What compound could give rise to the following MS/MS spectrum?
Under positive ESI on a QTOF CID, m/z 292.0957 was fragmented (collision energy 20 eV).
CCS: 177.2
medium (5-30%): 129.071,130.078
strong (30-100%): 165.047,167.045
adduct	[M+H]+
formula	C13H14ClN5O
smiles	c1(Cl)ccc(C(NC(=O)Cn2cnnn2)C2CC2)cc1
